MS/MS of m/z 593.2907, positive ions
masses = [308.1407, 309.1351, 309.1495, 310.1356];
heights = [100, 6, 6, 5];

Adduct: [2M+Na]+
Formula: C13H23N3O2S
Instrument: Bruker timsTOF Pro 2
Collision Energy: 40 eV
Ccs: 240.1
